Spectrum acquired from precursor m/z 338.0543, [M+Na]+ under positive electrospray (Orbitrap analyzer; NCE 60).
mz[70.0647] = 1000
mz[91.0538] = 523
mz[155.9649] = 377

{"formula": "C13H12F3N3OS", "precursor_ion": "C13H12F3N3NaOS+", "groups": "amide, thiophene, pyrimidine, trifluoromethyl", "smiles": "Cc1cc(C(F)(F)F)nc(CCNC(=O)c2ccsc2)n1"}
